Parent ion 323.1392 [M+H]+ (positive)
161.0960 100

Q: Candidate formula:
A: C19H18N2O3
Q: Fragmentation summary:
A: 161.0960 C11H13O+
Q: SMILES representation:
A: CC(C)(C)c1ccc(C(=O)NN2C(=O)c3ccccc3C2=O)cc1
Q: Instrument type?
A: Orbitrap ID-X
Q: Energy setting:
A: 15% (normalized)
